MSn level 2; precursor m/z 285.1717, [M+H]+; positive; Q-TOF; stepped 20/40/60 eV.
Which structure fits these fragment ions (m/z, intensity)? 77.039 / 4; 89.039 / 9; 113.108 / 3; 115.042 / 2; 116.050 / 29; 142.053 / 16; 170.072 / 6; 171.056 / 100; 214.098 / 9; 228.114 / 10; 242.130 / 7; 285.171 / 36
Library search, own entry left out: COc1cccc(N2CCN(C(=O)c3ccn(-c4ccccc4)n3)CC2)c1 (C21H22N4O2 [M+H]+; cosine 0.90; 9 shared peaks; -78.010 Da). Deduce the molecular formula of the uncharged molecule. C16H20N4O. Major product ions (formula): 228.114 C13H14N3O+; 171.056 C10H7N2O+; 142.053 C9H6N2+. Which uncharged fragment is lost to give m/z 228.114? C3H7N. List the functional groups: amide, tertiary amine, benzene ring, piperazine, pyrazole. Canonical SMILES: CC1CN(C)CCN1C(=O)c1ccn(-c2ccccc2)n1.
